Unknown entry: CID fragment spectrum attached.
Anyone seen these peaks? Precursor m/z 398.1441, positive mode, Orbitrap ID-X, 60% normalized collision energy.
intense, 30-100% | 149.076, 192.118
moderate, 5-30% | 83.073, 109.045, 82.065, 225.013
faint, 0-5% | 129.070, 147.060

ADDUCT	[M+H]+
FORMULA	C20H20FN5OS
GROUPS	tertiary amine, benzene ring, pyrrolidine, thiophene, pyrimidine, aryl fluoride
SMILES	Cn1c(=O)c2sccc2n2c(CN3CCC(Cc4ccc(F)cc4)C3)nnc12
